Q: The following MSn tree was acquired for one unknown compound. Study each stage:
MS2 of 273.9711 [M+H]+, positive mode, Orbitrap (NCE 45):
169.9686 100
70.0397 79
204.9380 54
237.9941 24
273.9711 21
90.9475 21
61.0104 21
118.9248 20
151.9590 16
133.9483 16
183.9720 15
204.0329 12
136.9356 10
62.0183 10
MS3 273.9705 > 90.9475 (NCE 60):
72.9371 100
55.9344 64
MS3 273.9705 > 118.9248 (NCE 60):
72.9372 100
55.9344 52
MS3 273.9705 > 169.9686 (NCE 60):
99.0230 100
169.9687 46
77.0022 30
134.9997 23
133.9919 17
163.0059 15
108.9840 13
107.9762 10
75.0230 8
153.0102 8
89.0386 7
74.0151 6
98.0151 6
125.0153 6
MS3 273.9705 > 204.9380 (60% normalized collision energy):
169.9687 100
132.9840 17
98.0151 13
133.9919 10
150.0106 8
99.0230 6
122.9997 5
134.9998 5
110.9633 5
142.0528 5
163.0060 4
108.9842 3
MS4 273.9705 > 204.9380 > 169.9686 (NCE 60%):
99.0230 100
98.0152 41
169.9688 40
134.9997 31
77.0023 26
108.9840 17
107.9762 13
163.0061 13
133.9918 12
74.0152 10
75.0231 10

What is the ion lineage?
C10H7Cl3N3+ -(C2H3ClN3)-> C8H4Cl2+
C10H7Cl3N3+ -(C2H3N3)-> C8H4Cl3+ -(Cl)-> C8H4Cl2+
What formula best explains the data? C10H6Cl3N3. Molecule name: Loreclezole. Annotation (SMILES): ClC(=Cn1cncn1)c1ccc(Cl)cc1Cl.
